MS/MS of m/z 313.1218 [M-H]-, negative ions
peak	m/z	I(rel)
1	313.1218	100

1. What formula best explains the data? C15H15FN6O
2. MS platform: Orbitrap ID-X
3. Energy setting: NCE 20
